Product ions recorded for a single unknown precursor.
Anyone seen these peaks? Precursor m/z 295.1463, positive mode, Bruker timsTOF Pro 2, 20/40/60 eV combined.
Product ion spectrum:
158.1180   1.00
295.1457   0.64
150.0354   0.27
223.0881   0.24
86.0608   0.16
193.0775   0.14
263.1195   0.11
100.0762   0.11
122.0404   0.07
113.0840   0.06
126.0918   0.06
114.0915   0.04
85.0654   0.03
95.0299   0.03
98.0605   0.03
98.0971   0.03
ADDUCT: [M+H]+
FORMULA: C15H19FN2O3
SMILES: COCC1(C)CN(Cc2nc3cc(F)ccc3o2)CCO1
NAME: 5-fluoro-2-{[2-(methoxymethyl)-2-methylmorpholin-4-yl]methyl}-1,3-benzoxazole
